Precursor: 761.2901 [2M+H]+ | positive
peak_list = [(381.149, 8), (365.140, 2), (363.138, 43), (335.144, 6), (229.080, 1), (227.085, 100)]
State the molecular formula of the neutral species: C18H24N2O5S. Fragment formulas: 363.138 C18H23N2O4S+. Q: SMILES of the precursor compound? Cc1ccc(NC(=O)C2CCCC(C(=O)O)C2)cc1N1CCCS1(=O)=O. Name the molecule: 3-{[3-(1,1-dioxo-1lambda6,2-thiazolidin-2-yl)-4-methylphenyl]carbamoyl}cyclohexane-1-carboxylic acid. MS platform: Bruker timsTOF Pro 2. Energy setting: 40 eV. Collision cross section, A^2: 253.6.
